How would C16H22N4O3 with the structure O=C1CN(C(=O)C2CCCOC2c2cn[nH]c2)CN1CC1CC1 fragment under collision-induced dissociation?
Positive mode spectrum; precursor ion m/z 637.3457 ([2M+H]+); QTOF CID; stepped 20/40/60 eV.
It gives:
135.0919 ... 10,
139.0869 ... 3,
141.1026 ... 11,
179.0819 ... 5,
239.1410 ... 4,
248.1027 ... 3,
319.1773 ... 100,
637.3470 ... 2
